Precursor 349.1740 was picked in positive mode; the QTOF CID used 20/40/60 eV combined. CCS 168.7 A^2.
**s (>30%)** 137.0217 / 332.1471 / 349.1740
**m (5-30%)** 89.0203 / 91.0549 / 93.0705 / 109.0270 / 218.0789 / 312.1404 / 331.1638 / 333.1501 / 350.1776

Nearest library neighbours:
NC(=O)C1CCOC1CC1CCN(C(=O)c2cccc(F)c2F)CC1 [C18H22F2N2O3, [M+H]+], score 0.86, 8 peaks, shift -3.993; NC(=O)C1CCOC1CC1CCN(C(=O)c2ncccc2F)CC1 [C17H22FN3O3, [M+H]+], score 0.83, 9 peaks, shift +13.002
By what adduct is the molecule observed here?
[M+H]+
Possible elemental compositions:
C16H23F3N2O3 (+1.9 ppm), C19H22F2N2O2 (+5.1 ppm), C14H22F6N2O (+8.9 ppm), C11H22ClFN10 (-9.8 ppm); 55 CHNOPSFCl formulas within 10 ppm
What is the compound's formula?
C16H23F3N2O3
Molecular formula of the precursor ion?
C16H24F3N2O3+
MS2 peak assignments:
332.1471 C16H21F3NO3+, 331.1638 C16H22F3N2O2+, 312.1404 C16H20F2NO3+, 218.0789 C10H11F3NO+, 137.0217 C5H4F3O+, 109.0270 C4H4F3+, 89.0203 C4H3F2+
Losses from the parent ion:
H3N (ammonia) to 332.1471; H2O (water) to 331.1638
Q: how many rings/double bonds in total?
5
Structure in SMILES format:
NC(=O)C1CCOC1CC1CCN(C(=O)C2(C(F)(F)F)CC2)CC1
